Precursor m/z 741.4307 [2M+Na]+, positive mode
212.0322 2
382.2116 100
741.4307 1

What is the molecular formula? C20H29N3O3
Groups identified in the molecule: amide, tertiary amine, benzene ring, piperidine
Resolved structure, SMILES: CC(C)CN(C(=O)CCn1c(=O)oc2ccccc21)C1CCN(C)CC1
Identify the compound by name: N-(1-methylpiperidin-4-yl)-N-(2-methylpropyl)-3-(2-oxo-2,3-dihydro-1,3-benzoxazol-3-yl)propanamide
Instrument: Bruker timsTOF Pro 2
Energy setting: 20/40/60 eV combined
Collision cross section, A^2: 274.0
